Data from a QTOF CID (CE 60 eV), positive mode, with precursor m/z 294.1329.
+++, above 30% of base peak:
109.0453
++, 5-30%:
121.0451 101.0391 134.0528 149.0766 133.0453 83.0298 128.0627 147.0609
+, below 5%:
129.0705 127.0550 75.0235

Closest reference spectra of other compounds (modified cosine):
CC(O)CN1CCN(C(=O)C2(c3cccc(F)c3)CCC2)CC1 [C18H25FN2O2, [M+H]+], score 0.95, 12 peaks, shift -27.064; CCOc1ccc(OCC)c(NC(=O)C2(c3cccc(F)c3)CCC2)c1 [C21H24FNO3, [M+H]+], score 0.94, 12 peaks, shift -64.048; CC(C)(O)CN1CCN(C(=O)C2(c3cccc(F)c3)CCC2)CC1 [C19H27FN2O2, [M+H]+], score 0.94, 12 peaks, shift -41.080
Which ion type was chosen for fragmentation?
[M+H-H2O]+
Provide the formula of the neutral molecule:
C16H22FNO2S
For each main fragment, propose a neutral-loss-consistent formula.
149.0766 C10H10F+, 134.0528 C9H7F+, 121.0451 C8H6F+, 109.0453 C7H6F+, 101.0391 C8H5+
Write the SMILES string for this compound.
OC(C)(CNC(=O)C1(c2cccc(F)c2)CCC1)CSC
